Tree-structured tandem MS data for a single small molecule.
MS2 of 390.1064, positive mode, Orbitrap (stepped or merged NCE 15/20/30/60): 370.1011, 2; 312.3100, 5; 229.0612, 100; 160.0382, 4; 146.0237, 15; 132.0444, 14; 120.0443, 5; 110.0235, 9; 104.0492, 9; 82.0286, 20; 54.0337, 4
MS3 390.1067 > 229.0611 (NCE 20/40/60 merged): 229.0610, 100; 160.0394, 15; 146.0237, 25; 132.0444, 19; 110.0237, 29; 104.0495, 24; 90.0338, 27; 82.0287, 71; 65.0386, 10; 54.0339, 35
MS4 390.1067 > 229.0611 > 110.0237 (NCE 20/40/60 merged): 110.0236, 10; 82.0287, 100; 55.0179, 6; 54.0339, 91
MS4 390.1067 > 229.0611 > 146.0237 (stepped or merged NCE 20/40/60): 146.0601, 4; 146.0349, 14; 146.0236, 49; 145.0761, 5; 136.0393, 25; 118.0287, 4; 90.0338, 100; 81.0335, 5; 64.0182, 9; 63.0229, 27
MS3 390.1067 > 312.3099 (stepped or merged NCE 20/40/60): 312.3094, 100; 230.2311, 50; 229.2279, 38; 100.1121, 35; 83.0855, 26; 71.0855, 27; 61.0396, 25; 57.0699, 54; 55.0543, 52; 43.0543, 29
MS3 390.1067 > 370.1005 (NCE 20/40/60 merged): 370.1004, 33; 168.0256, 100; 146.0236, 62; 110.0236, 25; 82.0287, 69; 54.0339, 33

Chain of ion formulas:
C19H15F3N3O3+ -(C7H6F3N)-> C12H9N2O3+ -(C7H5NO)-> C5H4NO2+
C19H15F3N3O3+ -(C7H6F3N)-> C12H9N2O3+ -(C4H5NO)-> C8H4NO2+
C19H15F3N3O3+ -(FH)-> C19H14F2N3O3+
Which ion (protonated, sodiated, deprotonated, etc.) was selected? [M+H]+
Q: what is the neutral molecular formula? C19H14F3N3O3
Propose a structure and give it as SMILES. C(F)(F)(F)c1cccc(NC(=O)c2cccc(NC(=O)c3cc(C)no3)c2)c1
